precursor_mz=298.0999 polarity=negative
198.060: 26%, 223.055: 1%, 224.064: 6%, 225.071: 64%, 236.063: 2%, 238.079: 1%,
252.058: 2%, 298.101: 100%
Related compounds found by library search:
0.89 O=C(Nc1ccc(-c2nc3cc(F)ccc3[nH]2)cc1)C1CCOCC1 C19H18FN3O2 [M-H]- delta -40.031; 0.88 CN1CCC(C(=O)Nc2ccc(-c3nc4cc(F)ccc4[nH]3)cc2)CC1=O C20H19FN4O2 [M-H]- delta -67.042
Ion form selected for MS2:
[M-H]-
Possible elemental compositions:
C16H14FN3O2 (+0.6 ppm), C11H17F4N3S (-2.5 ppm), C8H18FN5O4S (+2.8 ppm), C8H21N5O3S2 (-4.7 ppm); 33 CHNOPSFCl formulas within 10 ppm
Deduce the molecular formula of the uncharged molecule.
C16H14FN3O2
Annotate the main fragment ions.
224.064 C13H7FN3-
Equivalents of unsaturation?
11
What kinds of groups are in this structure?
amide; methoxy; benzene ring; imidazole; aryl fluoride
What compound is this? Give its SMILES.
COCC(=O)Nc1ccc(-c2nc3cc(F)ccc3[nH]2)cc1
Which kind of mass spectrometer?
Bruker timsTOF Pro 2
Collision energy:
20/40/60 eV combined
CCS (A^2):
174.4
